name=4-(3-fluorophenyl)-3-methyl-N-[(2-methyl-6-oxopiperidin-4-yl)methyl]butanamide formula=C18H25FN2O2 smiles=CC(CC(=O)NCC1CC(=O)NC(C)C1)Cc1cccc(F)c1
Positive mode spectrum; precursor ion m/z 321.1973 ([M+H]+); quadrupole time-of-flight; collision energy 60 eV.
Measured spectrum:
peak_mz	RelativeIntensity	label
109.045	1.00	C7H6F+
126.092	0.21	C7H12NO+
146.053	0.18	C10H7F+
82.065	0.11	C5H8N+
83.029	0.08
84.045	0.08	C4H6NO+
81.070	0.06	C6H9+
161.076	0.03	C11H10F+
Collision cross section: 172.5
